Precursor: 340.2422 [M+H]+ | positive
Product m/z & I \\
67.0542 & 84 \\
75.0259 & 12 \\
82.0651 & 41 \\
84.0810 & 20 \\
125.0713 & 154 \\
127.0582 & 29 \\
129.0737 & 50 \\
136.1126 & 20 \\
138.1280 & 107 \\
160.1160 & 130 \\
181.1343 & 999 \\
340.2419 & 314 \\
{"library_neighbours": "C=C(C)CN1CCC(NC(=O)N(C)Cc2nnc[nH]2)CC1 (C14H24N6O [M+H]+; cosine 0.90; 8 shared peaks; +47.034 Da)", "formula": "C18H33N3OS", "fragments": "181.1343 C10H17N2O+, 160.1160 C8H18NS+, 138.1280 C9H16N+, 129.0737 C7H13S+, 125.0713 C6H9N2O+, 82.0651 C5H8N+, 67.0542 C5H7+", "smiles": "C=C(C)CN1CCC(NC(=O)N(C)C2CCC(SCC)C2)CC1", "name": "3-[3-(ethylsulfanyl)cyclopentyl]-3-methyl-1-[1-(2-methylprop-2-en-1-yl)piperidin-4-yl]urea", "instrument": "Bruker timsTOF Pro 2", "collision_energy": "stepped 20/40/60 eV", "ccs": "184.7"}
